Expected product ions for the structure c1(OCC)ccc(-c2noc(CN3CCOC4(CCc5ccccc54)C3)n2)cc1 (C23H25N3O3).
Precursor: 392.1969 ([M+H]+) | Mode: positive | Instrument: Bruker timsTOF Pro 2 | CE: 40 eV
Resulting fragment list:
[202.123,999] (C13H16NO+)
[129.071,792] (C10H9+)
[131.086,132] (C10H11+)
[158.097,132] (C11H12N+)
[157.090,90] (C11H11N+)
[128.063,81] (C10H8+)
[189.109,61]
[184.113,49] (C13H14N+)
[117.070,49] (C9H9+)
[74.061,47] (C3H8NO+)
[156.082,44] (C11H10N+)
[143.083,36]
[190.098,35] (C10H12N3O+)
[218.130,28] (C12H16N3O+)
[172.088,20] (C10H10N3+)
[127.055,20] (C10H7+)
